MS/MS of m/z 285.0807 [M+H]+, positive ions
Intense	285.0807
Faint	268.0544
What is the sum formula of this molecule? C14H12N4OS. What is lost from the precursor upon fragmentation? H3N (ammonia) to 268.0544. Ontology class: Diazanaphthalenes / Benzodiazines. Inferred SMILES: [nH]1c(N)nc(=O)c2c(Sc3ccncc3)c(C)ccc12. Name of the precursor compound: Nolatrexed. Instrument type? Orbitrap ID-X. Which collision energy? NCE 20%.
